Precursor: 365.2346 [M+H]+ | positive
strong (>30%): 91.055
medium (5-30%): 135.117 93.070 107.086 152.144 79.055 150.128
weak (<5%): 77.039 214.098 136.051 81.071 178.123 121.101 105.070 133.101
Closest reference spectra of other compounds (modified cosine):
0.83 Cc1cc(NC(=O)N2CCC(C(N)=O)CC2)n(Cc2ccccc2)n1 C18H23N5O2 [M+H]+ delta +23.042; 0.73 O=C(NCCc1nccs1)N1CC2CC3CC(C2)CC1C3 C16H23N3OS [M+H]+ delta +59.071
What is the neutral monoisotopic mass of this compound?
364.2263
Elemental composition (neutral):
C22H28N4O
Anything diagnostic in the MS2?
91.055 = benzyl/tropylium, 77.039 = phenyl
Report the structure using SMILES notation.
Cc1cc(NC(=O)N2CC3CC4CC(C3)CC2C4)n(Cc2ccccc2)n1
MS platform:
Bruker timsTOF Pro 2
Collision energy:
60 eV
CCS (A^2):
194.6
